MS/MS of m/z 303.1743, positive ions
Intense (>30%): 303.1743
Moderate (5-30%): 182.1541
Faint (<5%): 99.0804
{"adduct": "[M+H]+", "candidate_formulas": "C14H23F5O (+0.4 ppm), C14H24ClFN4 (-1.1 ppm), C12H20F2N6O (+1.2 ppm), C14H26N2O3S (+2.0 ppm), C17H22F4 (+4.2 ppm); 11 CHNOPSFCl formulas within 5 ppm", "formula": "C14H26N2O3S", "name": "N-{1-[(oxan-4-yl)methyl]piperidin-4-yl}cyclopropanesulfonamide", "smiles": "O=S(=O)(NC1CCN(CC2CCOCC2)CC1)C1CC1", "instrument": "Orbitrap ID-X", "collision_energy": "20% (normalized)"}
